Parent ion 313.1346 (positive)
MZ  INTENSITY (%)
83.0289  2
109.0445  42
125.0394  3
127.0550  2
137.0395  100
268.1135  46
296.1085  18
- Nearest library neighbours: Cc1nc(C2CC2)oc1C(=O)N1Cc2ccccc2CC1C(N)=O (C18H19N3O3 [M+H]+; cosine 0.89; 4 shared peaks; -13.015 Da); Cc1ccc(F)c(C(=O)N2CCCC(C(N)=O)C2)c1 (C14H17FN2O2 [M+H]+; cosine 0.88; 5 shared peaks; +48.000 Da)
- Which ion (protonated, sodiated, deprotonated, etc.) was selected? [M+H]+
- Formula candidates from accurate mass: C18H17FN2O2 (-0.3 ppm), C19H21O2P (-1.9 ppm), C11H17FN8S (-2.5 ppm), C20H21ClO (-2.5 ppm); 21 CHNOPSFCl formulas within 5 ppm
- Which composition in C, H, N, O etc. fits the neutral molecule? C18H17FN2O2
- Note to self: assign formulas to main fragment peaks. 296.1085 C18H15FNO2+, 268.1135 C17H15FNO+, 137.0395 C8H6FO+, 125.0394 C7H6FO+, 109.0445 C7H6F+
- Molecular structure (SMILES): Cc1cc(F)ccc1C(=O)N1Cc2ccccc2CC1C(N)=O
- MS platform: Orbitrap ID-X
- Energy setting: merged NCE 15/20/60
